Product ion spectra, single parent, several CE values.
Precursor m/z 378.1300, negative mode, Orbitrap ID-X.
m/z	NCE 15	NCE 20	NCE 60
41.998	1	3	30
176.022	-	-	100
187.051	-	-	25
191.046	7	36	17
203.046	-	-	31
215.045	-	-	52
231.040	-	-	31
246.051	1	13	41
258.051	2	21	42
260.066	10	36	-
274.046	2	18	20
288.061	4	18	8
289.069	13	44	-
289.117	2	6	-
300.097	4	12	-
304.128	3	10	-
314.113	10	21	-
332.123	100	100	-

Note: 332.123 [C16H18N3O5-] is the top peak at low CE, replaced by 176.022 [C8H4N2O3-] once the energy is high.
1. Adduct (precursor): [M+HCOO]-
2. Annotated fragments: 332.123 C16H18N3O5-; 314.113 C16H16N3O4-; 300.097 C15H14N3O4-; 289.069 C13H11N3O5-; 288.061 C13H10N3O5-; 274.046 C12H8N3O5-; 260.066 C12H10N3O4-; 258.051 C12H8N3O4-
3. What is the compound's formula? C16H19N3O5
4. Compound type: Diazines / Pyrimidines and pyrimidine derivatives
5. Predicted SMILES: COC1=Cc2c(nc3n(c2=O)C(C)C(=O)NC3(O)C(C)C)OC=C1
